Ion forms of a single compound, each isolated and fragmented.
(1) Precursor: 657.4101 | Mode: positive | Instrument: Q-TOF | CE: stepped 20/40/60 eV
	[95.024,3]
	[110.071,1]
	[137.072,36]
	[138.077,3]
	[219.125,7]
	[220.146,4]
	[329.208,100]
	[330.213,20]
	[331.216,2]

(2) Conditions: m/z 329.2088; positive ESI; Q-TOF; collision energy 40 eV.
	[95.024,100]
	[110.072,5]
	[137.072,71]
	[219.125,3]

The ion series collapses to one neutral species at 328.2014 from 657.4101 as [2M+H]+; 328.2015 from 329.2088 as [M+H]+.
Which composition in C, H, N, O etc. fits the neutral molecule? C17H24N6O. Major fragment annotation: from the [2M+H]+ precursor, 329.208 C17H25N6O+; 220.146 C12H18N3O+; 219.125 C11H15N4O+; 137.072 C7H9N2O+; 95.024 C4H3N2O+. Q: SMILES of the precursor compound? CC(C)n1cc(C(=O)N2CCC(N(C)c3cccnn3)CC2)cn1.
